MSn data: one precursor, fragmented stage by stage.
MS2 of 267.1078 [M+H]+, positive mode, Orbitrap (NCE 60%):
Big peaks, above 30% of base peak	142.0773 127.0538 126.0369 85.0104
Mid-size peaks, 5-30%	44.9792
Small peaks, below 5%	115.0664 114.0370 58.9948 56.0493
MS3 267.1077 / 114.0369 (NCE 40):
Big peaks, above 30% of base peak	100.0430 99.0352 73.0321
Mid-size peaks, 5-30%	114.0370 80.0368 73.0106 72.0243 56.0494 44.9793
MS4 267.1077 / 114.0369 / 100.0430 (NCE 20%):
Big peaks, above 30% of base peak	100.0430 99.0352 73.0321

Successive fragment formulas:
C12H16FN4S+, minus C7H8FN3 gives C5H8NS+
MolecularFormula: C12H15FN4S
What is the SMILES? CCc1ncnc(NCc2sc(C)nc2C)c1F
